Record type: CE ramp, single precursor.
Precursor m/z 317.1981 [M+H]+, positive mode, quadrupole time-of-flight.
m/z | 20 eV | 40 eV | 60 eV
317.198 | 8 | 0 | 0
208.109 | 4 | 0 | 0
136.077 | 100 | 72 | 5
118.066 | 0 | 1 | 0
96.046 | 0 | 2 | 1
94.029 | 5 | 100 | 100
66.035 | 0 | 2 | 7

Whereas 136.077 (C8H10NO+) is the most intense fragment under gentle conditions, 94.029 (C5H4NO+) prevails under harsh ones.
Q: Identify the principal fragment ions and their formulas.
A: 136.077 C8H10NO+; 94.029 C5H4NO+
Q: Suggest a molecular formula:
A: C17H24N4O2
Q: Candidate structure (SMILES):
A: C1CN(C(=O)c2cccn2C(C)C)CCN1Cc1cc(C)on1
